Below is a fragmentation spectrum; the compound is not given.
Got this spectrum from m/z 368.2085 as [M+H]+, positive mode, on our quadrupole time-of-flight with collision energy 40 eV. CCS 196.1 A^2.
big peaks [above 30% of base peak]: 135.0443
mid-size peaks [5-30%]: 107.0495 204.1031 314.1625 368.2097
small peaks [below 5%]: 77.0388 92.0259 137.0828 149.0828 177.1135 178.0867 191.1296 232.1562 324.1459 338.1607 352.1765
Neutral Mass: 367.2008
Fragments: 314.1625 C16H20N5O2+, 204.1031 C12H14NO2+, 135.0443 C8H7O2+
Diagnostic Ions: 135.0443 = methylenedioxybenzyl or methoxybenzoyl; 77.0388 = phenyl
Formula: C20H25N5O2
Rdbe: 11
Groups: amide, methoxy, aniline nitrogen, benzene ring, piperazine, pyrimidine
Smiles: COc1cccc(C(=O)N2CCN(c3cc(NCC4CC4)ncn3)CC2)c1
Name: N-(cyclopropylmethyl)-6-[4-(3-methoxybenzoyl)piperazin-1-yl]pyrimidin-4-amine
